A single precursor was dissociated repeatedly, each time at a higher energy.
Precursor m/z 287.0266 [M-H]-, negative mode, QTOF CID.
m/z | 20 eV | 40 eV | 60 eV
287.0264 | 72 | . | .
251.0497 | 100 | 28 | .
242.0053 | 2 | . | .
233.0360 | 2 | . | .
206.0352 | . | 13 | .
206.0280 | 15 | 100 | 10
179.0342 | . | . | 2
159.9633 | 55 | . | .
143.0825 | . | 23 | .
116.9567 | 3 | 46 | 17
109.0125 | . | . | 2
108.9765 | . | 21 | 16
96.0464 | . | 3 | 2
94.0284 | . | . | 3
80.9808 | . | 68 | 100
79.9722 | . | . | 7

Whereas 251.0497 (C11H11N2O3S-) is the most intense fragment under gentle conditions, 80.9808 (C4HS-) prevails under harsh ones.
1. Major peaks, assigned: 251.0497 C11H11N2O3S-; 206.0280 C10H8NO2S-; 159.9633 C5H3ClNOS-; 143.0825 C6H11N2O2-; 116.9567 C4H2ClS-; 108.9765 C5HOS-; 80.9808 C4HS-
2. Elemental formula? C11H13ClN2O3S
3. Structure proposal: NC(=O)C1(O)CCN(C(=O)c2ccc(Cl)s2)CC1
